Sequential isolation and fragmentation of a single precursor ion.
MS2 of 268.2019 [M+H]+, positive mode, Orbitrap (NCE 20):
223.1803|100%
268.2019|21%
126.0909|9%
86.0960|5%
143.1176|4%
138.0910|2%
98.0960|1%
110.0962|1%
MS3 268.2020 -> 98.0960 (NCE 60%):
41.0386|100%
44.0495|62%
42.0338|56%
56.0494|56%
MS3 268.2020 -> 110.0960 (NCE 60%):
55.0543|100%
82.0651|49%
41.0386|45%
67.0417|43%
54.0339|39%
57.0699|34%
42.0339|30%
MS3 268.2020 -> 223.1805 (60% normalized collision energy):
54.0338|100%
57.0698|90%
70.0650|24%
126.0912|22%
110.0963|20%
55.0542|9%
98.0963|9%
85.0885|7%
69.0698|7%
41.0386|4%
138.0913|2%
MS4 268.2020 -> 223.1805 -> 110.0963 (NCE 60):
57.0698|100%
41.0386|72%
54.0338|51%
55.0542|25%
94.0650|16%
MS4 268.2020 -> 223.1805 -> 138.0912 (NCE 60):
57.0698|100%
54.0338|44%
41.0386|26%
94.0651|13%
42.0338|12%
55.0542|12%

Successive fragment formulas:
C14H26N3O2+ -(C8H14N2O2)-> C6H12N+
C14H26N3O2+ -(C7H14N2O2)-> C7H12N+
C14H26N3O2+ -(CH3NO)-> C13H23N2O+ -(C6H11NO)-> C7H12N+
C14H26N3O2+ -(CH3NO)-> C13H23N2O+ -(C5H11N)-> C8H12NO+
Suggest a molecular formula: C14H25N3O2
Annotation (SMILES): CC(C)C(C)(NCc1nc(C(C)(C)C)co1)C(N)=O
